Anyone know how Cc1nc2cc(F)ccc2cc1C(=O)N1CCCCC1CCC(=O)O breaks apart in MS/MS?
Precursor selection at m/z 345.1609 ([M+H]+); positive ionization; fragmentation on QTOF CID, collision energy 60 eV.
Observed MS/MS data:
strong (>30%): 133.046 160.057 162.072
medium (5-30%): 115.055 134.045 146.041 188.052 190.067
Collision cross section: 178.0
